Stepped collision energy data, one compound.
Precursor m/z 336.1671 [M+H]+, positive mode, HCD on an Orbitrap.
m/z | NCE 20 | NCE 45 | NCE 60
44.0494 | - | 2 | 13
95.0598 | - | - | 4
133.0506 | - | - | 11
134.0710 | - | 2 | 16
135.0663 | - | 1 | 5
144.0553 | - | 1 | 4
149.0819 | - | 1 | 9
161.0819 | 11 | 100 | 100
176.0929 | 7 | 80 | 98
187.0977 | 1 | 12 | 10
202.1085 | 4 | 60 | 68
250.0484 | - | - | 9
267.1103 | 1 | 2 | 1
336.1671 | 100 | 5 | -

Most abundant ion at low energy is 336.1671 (C16H18N9+); at high energy it is 161.0819 (C8H9N4+).
FRAGMENTS	202.1085 C10H12N5+; 187.0977 C10H11N4+; 176.0929 C8H10N5+; 161.0819 C8H9N4+; 133.0506 C6H5N4+; 44.0494 C2H6N+
FORMULA	C16H17N9
SMILES	Cn1cnc2c(N3CCN(c4ncnc5cc[nH]c45)CC3)ncnc21
